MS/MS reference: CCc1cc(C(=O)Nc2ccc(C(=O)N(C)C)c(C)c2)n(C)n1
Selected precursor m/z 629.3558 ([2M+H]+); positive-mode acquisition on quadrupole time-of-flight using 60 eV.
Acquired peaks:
intense [above 30% of base peak] at m/z 315.1812 [C17H23N4O2+],270.1244 [C15H16N3O2+],72.0443 [C3H6NO+],111.0926 [C6H11N2+].
moderate [5-30%] at m/z 137.0714 [C7H9N2O+],135.0448,205.0958 [C11H13N2O2+],160.0405 [C9H6NO2+].
faint [below 5%] at m/z 177.1041 [C10H13N2O+],83.0596 [C4H7N2+],271.1203 [C14H15N4O2+],177.0945.
Ion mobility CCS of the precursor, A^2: 256.4
